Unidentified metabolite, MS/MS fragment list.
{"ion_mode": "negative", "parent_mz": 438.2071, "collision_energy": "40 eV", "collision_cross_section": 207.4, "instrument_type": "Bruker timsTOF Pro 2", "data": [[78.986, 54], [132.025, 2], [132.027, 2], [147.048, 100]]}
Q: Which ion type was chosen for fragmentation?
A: [M+HCOO]-
Q: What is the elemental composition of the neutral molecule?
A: C20H31N3O3S
Q: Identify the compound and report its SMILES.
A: C1(CC(=O)NCC(C)N2CCN(c3ccccc3)CC2)(CS(C)(=O)=O)CC1
